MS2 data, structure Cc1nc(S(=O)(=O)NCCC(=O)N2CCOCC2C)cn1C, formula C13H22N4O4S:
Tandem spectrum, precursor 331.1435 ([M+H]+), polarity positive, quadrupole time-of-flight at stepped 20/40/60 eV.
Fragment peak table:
(331.1438;999) (C13H23N4O4S+)|(159.0232;893)|(176.0495;846)|(97.0767;317) (C5H9N2+)|(177.0386;260)|(230.0597;201) (C8H12N3O3S+)|(102.0921;179) (C5H12NO+)|(188.0494;157) (C6H10N3O2S+)|(95.0612;125) (C5H7N2+)|(156.1026;106) (C8H14NO2+)|(161.0195;58)|(235.0752;37) (C8H15N2O4S+)|(70.0289;23) (C3H4NO+)|(115.0336;21) (C4H7N2S+)|(74.0061;20) (C2H4NS+)
Ion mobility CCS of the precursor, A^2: 175.0
